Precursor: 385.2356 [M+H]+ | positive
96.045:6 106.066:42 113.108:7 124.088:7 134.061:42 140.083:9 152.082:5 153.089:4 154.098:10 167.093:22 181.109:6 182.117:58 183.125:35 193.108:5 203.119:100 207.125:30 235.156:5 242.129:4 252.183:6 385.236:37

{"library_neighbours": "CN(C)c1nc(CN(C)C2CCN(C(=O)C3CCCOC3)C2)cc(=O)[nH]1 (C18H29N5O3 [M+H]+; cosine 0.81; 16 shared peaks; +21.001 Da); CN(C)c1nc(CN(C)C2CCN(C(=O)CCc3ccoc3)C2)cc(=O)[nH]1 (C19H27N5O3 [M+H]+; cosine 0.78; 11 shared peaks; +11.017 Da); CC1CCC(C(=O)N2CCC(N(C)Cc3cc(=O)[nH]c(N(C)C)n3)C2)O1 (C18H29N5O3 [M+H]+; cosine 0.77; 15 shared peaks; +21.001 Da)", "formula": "C20H28N6O2", "smiles": "CC(C(=O)N1CCC(N(C)Cc2cc(=O)[nH]c(N(C)C)n2)C1)c1cccnc1", "instrument": "Bruker timsTOF Pro 2", "collision_energy": "40 eV", "ccs": "189.4"}
